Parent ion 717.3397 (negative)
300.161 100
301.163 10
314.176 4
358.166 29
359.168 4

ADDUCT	[2M-H]-
NEUTRAL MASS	359.1733
FORMULA	C20H25NO5
PRECURSOR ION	C40H49N2O10-
FRAGMENTS	358.166 C20H24NO5-; 314.176 C19H24NO3-; 300.161 C18H22NO3-
RDBE	9
SMILES	O=C(O)COc1cccc(C(=O)N2CC3(CCOCC3)C3CCCC32)c1
INSTRUMENT	Bruker timsTOF Pro 2
COLLISION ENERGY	60 eV
CCS	251.0
